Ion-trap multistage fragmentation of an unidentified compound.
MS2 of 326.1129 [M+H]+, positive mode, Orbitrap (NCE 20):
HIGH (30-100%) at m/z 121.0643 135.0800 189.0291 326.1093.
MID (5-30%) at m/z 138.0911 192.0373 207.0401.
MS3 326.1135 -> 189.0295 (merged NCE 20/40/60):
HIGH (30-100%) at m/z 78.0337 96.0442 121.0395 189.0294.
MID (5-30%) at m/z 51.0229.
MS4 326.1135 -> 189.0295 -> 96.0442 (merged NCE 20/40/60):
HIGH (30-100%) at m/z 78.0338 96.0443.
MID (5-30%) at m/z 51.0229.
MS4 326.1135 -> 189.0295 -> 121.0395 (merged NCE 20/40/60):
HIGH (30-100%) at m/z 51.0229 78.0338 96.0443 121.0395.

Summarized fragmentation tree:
C17H16N3O4+ -(C8H11NO)-> C9H5N2O3+
Assigned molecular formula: C17H15N3O4. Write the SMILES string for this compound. COc1ccccc1CNC(=O)c1c(O)nc2ccccn2c1=O.
